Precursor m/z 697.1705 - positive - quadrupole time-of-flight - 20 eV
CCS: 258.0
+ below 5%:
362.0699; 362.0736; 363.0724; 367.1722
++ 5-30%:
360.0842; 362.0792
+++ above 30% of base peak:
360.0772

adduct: [2M+Na]+
neutral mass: 337.0896
formula: C15H16FN3O3S
precursor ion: C30H32F2N6NaO6S2+
rdbe: 9
